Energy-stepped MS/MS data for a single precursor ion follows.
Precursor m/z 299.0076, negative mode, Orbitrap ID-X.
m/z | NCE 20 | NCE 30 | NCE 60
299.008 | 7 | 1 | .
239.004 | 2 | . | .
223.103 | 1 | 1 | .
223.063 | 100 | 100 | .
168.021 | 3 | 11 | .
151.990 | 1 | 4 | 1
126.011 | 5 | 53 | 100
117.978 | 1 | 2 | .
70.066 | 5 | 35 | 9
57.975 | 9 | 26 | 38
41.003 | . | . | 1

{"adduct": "[M-H]-", "fragments": "168.021 C8H7ClNO-; 57.975 CNS-", "formula": "C12H13ClN2OS2", "smiles": "O=C(CCSC1=NCCS1)Nc1ccc(Cl)cc1"}
